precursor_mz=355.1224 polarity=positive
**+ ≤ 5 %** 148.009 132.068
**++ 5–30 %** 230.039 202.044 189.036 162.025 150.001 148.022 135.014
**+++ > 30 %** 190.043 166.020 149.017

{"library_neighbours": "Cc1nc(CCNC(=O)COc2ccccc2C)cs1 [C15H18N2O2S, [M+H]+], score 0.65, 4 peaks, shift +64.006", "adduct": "[M+H]+", "formula": "C18H18N4O2S", "smiles": "Cc1ccccc1OCc1nnc(SCC(N)=O)n1-c1ccccc1", "name": "A2ti-2", "instrument": "Orbitrap ID-X", "collision_energy": "NCE 60%"}
